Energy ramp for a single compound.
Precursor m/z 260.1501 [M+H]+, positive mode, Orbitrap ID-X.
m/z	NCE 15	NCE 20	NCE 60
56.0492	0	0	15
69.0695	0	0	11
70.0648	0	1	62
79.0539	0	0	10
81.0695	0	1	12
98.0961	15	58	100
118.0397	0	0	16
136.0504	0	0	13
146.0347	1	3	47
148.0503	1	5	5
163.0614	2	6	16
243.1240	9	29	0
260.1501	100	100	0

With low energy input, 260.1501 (C13H18N5O+) is the prominent product ion; with high energy input, 98.0961 (C6H12N+) is.
{"formula": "C13H17N5O", "smiles": "n1ccn2cc(C(=O)NC3CCCNC3C)cnc12"}
